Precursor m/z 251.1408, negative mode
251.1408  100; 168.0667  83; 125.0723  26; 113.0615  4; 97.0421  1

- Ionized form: [M-H]-
- Formulas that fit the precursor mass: C13H20N2O3 (+2.7 ppm), C12H25ClO3 (-4.5 ppm), C7H21N6O2P (+6.8 ppm), C13H23ClF2 (+9.7 ppm); 10 CHNOPSFCl formulas within 10 ppm
- Write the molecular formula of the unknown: C13H20N2O3
- Peak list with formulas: 168.0667 C8H10NO3-, 125.0723 C6H9N2O-, 113.0615 C6H9O2-
- Number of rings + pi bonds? 5
- What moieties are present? carboxylic acid; urea; pyrrolidine
- Translate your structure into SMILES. C1C2CC1N(C(=O)NCC(C(=O)O)C1CCC1)C2
- Instrument: Bruker timsTOF Pro 2
- Which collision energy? 20/40 eV combined
- Collision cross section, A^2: 164.9
